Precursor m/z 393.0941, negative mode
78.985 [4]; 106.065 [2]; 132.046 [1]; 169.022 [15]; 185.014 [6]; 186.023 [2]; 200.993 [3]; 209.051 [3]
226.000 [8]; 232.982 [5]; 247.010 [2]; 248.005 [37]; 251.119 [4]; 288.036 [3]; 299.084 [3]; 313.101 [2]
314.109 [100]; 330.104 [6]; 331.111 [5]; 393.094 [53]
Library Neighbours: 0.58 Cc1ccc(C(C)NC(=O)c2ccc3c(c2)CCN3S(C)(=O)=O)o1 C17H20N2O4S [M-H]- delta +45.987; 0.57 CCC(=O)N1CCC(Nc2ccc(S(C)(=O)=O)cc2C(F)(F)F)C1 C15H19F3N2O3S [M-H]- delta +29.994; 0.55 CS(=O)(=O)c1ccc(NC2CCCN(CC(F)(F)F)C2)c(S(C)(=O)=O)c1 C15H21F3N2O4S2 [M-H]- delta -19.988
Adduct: [M-H]-
Candidate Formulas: C19H21ClFN2O2P (+0.1 ppm), C11H17ClF2N10S (-0.3 ppm), C18H22N2O4S2 (-1.8 ppm), C12H19ClN6O7 (+2.5 ppm), C13H26Cl2FN2O4P (+5.7 ppm); 185 CHNOPSFCl formulas within 10 ppm
Formula: C18H22N2O4S2
Groups: sulfone; aniline nitrogen; benzene ring; pyrrolidine
Smiles: CS(=O)(=O)c1ccc(NC2CCN(c3ccccc3)C2)c(S(C)(=O)=O)c1
Instrument: Bruker timsTOF Pro 2
Collision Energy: 40 eV
Ccs: 204.8
